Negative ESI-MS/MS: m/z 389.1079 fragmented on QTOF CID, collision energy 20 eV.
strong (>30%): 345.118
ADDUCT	[M-H]-
FORMULA	C20H23ClN2O2S
FRAGMENTS	345.118 C19H22ClN2S-
SMILES	O=C(O)C(c1cccc(Cl)c1)N1CCC(c2nc3c(s2)CCCC3)CC1
NAME	2-(3-chlorophenyl)-2-[4-(4,5,6,7-tetrahydro-1,3-benzothiazol-2-yl)piperidin-1-yl]acetic acid
